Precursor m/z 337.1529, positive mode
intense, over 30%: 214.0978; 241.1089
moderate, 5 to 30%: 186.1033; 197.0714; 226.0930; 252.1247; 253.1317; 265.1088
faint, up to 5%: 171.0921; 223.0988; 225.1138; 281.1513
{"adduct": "[M+H]+", "neutral_mass": "336.1447", "candidate_formulas": "C16H16N8O (+2.7 ppm), C10H23F3N4O3S (+3.9 ppm), C13H20N8OS (-7.3 ppm), C9H23ClF2N6O3 (-9.5 ppm); 51 CHNOPSFCl formulas within 10 ppm", "formula": "C16H16N8O", "fragments": "241.1089 C13H13N4O+, 225.1138 C13H13N4+, 223.0988 C13H11N4+", "smiles": "Cc1cc(C)cc(-n2ncc3c(=O)n(Cc4nnn(C)n4)cnc32)c1", "instrument": "Bruker timsTOF Pro 2", "collision_energy": "40 eV", "ccs": "185.9"}
